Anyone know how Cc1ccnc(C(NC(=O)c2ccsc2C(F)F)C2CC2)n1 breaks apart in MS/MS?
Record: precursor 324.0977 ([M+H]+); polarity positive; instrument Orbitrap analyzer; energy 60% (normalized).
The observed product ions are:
```
    132.0681; 100 "C8H8N2+"
    147.0917; 44 "C9H11N2+"
    145.0760; 27 "C9H9N2+"
    160.9868; 13 "C6H3F2OS+"
    132.9917; 10 "C5H3F2S+"
    131.0603; 8 "C8H7N2+"
    146.0839; 4 "C9H10N2+"
    120.0806; 2
```
